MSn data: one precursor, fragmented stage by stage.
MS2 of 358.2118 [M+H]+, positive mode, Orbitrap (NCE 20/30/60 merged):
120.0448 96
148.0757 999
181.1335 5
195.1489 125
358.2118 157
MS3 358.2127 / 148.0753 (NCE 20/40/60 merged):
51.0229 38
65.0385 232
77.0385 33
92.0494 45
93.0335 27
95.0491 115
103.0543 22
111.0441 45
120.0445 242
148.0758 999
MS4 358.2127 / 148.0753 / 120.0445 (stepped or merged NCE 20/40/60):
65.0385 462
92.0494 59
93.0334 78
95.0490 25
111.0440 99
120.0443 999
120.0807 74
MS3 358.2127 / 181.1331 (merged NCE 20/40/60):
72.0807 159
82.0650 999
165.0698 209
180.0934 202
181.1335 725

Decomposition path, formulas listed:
C20H28N3O3+, minus C11H18N2O2 gives C9H10NO+, minus C2H4 gives C7H6NO+
C20H28N3O3+, minus C10H11NO2 gives C10H17N2O+
- Which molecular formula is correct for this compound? C20H27N3O3
- Give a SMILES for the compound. O=C(CN1CCOc2ccccc21)N1CCC(C(=O)N2CCCC2)CC1
